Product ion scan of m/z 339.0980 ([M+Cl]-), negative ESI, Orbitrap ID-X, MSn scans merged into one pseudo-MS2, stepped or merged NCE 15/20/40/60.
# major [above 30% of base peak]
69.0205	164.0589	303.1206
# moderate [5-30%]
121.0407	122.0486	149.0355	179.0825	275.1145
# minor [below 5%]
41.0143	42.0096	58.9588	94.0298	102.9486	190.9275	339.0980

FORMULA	C13H16N6O3
FRAGMENTS	303.1206 C13H15N6O3-; 179.0825 C9H11N2O2-; 69.0205 CHN4-
SMILES	COc1ccc(NC(C)=O)cc1NC(=O)CCn1cnnn1
